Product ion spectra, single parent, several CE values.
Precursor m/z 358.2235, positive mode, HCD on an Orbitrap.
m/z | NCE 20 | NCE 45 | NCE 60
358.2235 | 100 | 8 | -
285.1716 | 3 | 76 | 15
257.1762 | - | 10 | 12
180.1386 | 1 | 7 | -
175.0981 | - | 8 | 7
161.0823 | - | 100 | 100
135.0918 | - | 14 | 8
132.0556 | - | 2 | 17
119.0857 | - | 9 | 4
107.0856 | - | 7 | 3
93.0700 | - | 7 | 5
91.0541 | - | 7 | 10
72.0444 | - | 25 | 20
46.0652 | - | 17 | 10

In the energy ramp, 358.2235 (C19H28N5O2+) starts as the base peak and 161.0823 (C8H9N4+) ends as it.
What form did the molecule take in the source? [M+H]+. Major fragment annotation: 285.1716 C16H21N4O+; 257.1762 C15H21N4+; 161.0823 C8H9N4+; 132.0556 C7H6N3+; 91.0541 C7H7+; 72.0444 C3H6NO+; 46.0652 C2H8N+. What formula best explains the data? C19H27N5O2. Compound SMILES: CCc1nc(C#N)cc(N2CCC(C3CCC(C(=O)N(C)C)O3)CC2)n1.
